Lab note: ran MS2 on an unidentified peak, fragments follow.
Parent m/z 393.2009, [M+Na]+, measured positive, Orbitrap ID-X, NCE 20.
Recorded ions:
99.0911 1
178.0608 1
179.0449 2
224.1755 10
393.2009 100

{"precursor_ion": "C19H26N6NaO2+", "fragments": "224.1755 C12H22N3O+", "formula": "C19H26N6O2", "groups": "amide, tertiary amine, pyridine, piperidine, piperazine", "smiles": "O=C(CN1CCN(Cc2nc(-c3ccccn3)no2)CC1)N1CCCCC1"}
